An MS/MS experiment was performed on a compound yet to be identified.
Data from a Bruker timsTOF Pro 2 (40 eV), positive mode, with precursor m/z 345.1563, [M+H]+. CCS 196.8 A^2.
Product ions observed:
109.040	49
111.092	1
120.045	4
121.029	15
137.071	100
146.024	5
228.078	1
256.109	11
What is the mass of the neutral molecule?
344.1485
State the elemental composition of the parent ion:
C17H21N4O4+
Propose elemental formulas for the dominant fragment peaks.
256.109 C14H14N3O2+; 146.024 C8H4NO2+; 137.071 C7H9N2O+; 120.045 C7H6NO+; 109.040 C5H5N2O+
What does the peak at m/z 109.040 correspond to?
C5H5N2O+
Neutral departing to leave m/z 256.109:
C3H7NO2
Composition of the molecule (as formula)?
C17H20N4O4
Note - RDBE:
10
Which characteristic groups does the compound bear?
carboxylic acid, amide, benzene ring, pyrazole
Inferred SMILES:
c1(C(=O)NC(C)C(=O)O)ccc(NC(=O)c2cc(C)nn2CC)cc1
